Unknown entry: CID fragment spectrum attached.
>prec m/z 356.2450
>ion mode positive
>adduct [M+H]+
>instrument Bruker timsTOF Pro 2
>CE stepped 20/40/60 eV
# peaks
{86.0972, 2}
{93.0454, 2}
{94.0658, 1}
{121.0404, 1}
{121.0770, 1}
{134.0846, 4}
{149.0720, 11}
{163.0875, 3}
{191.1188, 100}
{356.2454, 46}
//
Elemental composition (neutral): C20H29N5O. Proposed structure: c1cnc(C2CCCN(C(=O)c3ccc(N(CC)CCC)nc3)C2)n1C. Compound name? N-ethyl-5-[3-(1-methyl-1H-imidazol-2-yl)piperidine-1-carbonyl]-N-propylpyridin-2-amine.
